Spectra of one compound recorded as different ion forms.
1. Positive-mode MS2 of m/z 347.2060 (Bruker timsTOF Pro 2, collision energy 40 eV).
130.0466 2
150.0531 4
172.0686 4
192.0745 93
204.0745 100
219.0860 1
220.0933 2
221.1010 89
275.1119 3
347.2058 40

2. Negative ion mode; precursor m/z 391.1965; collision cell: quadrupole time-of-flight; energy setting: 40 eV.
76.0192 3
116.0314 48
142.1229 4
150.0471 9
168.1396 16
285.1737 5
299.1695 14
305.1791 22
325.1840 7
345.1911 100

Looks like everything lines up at 346.1987 from 347.2060 as [M+H]+, 346.1983 from 391.1965 as [M+HCOO]- neutral.
formula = C16H25F3N4O
fragments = from the [M+H]+ precursor, 275.1119 C11H14F3N4O+; 221.1010 C8H12F3N4+; 204.0745 C8H9F3N3+; 192.0745 C7H9F3N3+; 172.0686 C7H8F2N3+
smiles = CCCCC(CC)C(=O)NCc1nnc2n1CCC(C(F)(F)F)C2
